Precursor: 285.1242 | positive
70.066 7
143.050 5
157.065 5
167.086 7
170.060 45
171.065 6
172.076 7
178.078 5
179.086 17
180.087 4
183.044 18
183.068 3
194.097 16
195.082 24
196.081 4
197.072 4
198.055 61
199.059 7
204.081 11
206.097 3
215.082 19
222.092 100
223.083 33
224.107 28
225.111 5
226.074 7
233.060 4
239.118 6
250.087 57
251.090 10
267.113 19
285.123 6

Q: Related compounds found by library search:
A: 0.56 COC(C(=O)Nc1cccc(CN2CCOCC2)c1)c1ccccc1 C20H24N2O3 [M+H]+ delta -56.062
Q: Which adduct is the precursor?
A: [M+H]+
Q: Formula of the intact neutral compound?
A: C16H16N2O3
Q: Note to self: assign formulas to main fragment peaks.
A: 250.087 C16H12NO2+; 198.055 C12H8NO2+; 170.060 C11H8NO+
Q: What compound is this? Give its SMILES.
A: O=C(NC1CCC1O)c1noc2c1CCc1ccccc1-2
Q: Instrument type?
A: Bruker timsTOF Pro 2
Q: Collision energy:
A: 20 eV
